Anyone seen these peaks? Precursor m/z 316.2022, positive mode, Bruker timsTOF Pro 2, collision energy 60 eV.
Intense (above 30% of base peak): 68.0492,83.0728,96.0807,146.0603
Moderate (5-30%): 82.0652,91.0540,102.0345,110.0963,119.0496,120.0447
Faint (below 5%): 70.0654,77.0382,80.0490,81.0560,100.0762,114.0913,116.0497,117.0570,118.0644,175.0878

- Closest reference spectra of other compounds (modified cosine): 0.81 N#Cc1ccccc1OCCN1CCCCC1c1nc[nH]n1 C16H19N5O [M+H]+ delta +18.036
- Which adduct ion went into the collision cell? [M+H]+
- Candidate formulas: C18H25N3O2 (+0.8 ppm), C11H22FN9O (+5.7 ppm), C15H29N3O2S (-9.9 ppm), C10H26FN5O5 (+9.9 ppm); 19 CHNOPSFCl formulas within 10 ppm
- Neutral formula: C18H25N3O2
- Deduced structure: CC1C(N2CCOCC2)CCN1CCOc1ccccc1C#N
